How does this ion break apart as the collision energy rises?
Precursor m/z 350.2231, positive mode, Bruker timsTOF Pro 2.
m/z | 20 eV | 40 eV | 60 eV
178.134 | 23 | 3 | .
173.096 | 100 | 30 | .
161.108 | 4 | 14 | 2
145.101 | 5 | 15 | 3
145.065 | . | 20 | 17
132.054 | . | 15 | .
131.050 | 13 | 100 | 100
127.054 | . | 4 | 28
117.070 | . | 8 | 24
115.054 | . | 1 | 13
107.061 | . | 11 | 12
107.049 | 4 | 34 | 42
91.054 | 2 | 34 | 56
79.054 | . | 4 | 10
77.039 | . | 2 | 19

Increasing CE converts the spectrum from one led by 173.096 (C12H13O+) to one led by 131.050 (C9H7O+).
Question: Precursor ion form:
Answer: [M+H]+
Question: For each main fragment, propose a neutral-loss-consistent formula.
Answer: 178.134 C10H16N3+; 173.096 C12H13O+; 161.108 C10H13N2+; 145.101 C11H13+; 145.065 C10H9O+; 131.050 C9H7O+; 127.054 C10H7+; 117.070 C9H9+
Question: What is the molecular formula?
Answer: C22H27N3O
Question: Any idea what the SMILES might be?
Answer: c1ccc(N2CCC(NC3CC4(CCC4)Oc4ccccc43)CC2)nc1
